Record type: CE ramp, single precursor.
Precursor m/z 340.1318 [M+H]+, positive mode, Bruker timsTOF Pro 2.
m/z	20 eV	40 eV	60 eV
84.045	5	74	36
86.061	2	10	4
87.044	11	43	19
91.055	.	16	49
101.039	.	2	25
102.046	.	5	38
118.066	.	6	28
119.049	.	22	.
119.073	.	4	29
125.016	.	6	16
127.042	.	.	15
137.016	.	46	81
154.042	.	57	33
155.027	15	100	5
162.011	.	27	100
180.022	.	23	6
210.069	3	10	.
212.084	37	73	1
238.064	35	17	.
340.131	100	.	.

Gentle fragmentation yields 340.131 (C17H23ClNO4+) as the main ion, while stronger fragmentation makes 162.011 (C9H5ClN+) the main ion.
1. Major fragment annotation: 238.064 C12H13ClNO2+; 212.084 C11H15ClNO+; 180.022 C9H7ClNO+; 162.011 C9H5ClN+; 155.027 C8H8ClO+; 154.042 C8H9ClN+; 137.016 C8H6Cl+; 125.016 C7H6Cl+
2. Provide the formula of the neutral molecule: C17H22ClNO4
3. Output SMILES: CC1COC(c2ccccc2Cl)CN1C(=O)CC1OCCCO1
